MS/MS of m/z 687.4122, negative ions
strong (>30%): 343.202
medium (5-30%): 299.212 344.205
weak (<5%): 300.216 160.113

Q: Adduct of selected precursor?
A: [2M-H]-
Q: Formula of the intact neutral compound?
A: C20H28N2O3
Q: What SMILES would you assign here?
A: O=C(O)CC1CCCN(C(=O)c2cccc(CN3CCCC3)c2)CC1
Q: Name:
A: 2-(1-{3-[(pyrrolidin-1-yl)methyl]benzoyl}azepan-4-yl)acetic acid
Q: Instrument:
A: Bruker timsTOF Pro 2
Q: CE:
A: stepped 20/40/60 eV
Q: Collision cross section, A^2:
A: 274.6
